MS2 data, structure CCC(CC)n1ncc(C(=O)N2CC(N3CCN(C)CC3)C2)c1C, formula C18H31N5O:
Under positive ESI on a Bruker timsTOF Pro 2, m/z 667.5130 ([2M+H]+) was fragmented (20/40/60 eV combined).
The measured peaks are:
# <5%
101.108 [C5H13N2+], 109.040 [C5H5N2O+], 157.134
# 5-30%
139.124 [C8H15N2+], 179.119 [C10H15N2O+]
# >30%
334.261 [C18H32N5O+]
Ion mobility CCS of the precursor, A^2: 266.0
